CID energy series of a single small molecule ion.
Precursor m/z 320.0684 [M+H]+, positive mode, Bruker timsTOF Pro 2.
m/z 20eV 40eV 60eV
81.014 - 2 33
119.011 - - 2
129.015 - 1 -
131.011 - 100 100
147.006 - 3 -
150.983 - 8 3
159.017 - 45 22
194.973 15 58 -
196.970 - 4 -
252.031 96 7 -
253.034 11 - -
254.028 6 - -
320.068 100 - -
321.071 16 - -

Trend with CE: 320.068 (C12H13F3N3O2S+) dominant early, 131.011 (C6H2F3+) dominant late.
{"fragments": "252.031 C9H9F3NO2S+; 194.973 C6H2F3O2S+; 131.011 C6H2F3+", "formula": "C12H12F3N3O2S", "smiles": "CN(CCn1cccn1)S(=O)(=O)c1cc(F)c(F)c(F)c1"}
